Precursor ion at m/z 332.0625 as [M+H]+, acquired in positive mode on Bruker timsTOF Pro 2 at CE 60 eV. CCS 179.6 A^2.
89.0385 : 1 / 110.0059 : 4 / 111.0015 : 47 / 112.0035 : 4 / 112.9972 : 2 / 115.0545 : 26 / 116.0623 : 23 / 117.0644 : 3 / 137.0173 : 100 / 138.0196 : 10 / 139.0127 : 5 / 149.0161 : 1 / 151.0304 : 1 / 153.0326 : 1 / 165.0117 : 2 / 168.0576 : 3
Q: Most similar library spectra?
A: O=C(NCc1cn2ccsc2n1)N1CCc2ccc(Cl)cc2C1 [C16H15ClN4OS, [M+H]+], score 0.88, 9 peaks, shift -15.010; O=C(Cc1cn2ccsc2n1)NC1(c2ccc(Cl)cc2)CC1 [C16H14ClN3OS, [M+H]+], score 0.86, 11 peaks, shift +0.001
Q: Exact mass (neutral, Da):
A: 331.0546
Q: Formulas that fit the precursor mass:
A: C16H14ClN3OS (+1.9 ppm), C11H14FN5O2S2 (-6.3 ppm), C17H15ClNO2P (+7.0 ppm), C13H14FNO6S (+8.0 ppm); 85 CHNOPSFCl formulas within 10 ppm
Q: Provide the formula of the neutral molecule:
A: C16H14ClN3OS
Q: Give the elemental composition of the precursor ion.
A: C16H15ClN3OS+
Q: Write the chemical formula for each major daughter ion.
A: 137.0173 C6H5N2S+; 116.0623 C9H8+; 115.0545 C9H7+
Q: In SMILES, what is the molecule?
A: O=C(Cc1cn2ccsc2n1)NC1(c2cccc(Cl)c2)CC1
Q: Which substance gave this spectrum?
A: N-[1-(3-chlorophenyl)cyclopropyl]-2-{imidazo[2,1-b][1,3]thiazol-6-yl}acetamide
